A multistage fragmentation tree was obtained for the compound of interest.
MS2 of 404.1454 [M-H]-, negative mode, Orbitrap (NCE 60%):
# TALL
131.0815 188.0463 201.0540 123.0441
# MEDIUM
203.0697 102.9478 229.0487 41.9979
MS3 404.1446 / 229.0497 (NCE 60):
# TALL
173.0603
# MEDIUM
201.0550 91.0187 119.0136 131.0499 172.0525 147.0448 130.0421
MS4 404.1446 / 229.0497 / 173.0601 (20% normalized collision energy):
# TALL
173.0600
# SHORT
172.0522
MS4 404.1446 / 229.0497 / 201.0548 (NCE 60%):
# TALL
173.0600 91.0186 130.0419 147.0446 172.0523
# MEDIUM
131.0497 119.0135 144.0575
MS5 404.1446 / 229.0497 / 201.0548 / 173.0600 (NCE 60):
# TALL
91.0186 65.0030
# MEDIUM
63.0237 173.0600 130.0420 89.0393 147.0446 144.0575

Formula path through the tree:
C19H22N3O7-, minus C6H13N3O3 gives C13H9O4-, minus C2O2 gives C11H9O2-
C19H22N3O7-, minus C6H13N3O3 gives C13H9O4-, minus CO gives C12H9O3-, minus CO gives C11H9O2-
Formula	C19H23N3O7
Smiles	Cc1cc(O)c2c(C)c(CC(=O)NC(CCCNC(N)=O)C(=O)O)c(=O)oc2c1
Name	EiM07-28518
